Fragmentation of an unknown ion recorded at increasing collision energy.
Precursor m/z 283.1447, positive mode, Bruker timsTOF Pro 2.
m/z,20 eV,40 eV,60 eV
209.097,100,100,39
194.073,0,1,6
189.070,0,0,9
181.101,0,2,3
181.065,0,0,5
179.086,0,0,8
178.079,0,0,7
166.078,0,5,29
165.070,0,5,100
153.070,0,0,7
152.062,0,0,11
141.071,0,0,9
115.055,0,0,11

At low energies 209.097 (C15H13O+) dominates the spectrum; 165.070 (C13H9+) does so at high energies.
Question: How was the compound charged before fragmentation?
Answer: [M+H]+
Question: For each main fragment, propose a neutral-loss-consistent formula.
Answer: 209.097 C15H13O+, 166.078 C13H10+, 165.070 C13H9+, 152.062 C12H8+
Question: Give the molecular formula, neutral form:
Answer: C17H18N2O2
Question: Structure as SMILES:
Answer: CNC(=O)NCc1ccc(-c2ccc3c(c2)CCO3)cc1
